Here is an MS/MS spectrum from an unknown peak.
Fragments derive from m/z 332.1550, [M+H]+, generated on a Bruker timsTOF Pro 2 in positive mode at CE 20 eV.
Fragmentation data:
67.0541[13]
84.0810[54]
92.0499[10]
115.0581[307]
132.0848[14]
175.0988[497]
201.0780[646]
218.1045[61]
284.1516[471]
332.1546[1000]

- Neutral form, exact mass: 331.1467
- Precursor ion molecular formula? C16H22N5OS+
- Assign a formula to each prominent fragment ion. 284.1516 C15H18N5O+; 218.1045 C10H12N5O+; 201.0780 C10H9N4O+; 175.0988 C9H11N4+; 115.0581 C6H11S+
- Assignment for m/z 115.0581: C6H11S+
- Losses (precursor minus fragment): CH4S (methanethiol) to 284.1516
- Composition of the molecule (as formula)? C16H21N5OS
- Degrees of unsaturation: 9
- Groups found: urea, thioether, pyridine, pyrazole
- Proposed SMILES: CSC1(CNC(=O)Nc2cnn(Cc3ccccn3)c2)CCC1
